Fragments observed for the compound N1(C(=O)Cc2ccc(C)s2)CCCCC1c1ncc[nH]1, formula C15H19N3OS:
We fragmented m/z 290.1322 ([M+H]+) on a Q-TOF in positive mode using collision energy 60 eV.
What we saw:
+++, above 30% of base peak: 111.0267 [C6H7S+], 84.0814 [C5H10N+]. ++, 5-30%: 135.0922 [C8H11N2+], 119.0611 [C7H7N2+], 107.0610 [C6H7N2+], 106.0530 [C6H6N2+], 81.0453 [C4H5N2+], 78.0469, 77.0393, 69.0454 [C3H5N2+], 67.0550 [C5H7+]. +, below 5%: 133.0765 [C8H9N2+], 121.0760 [C7H9N2+], 95.0611 [C5H7N2+], 83.0609 [C4H7N2+], 82.0530 [C4H6N2+].
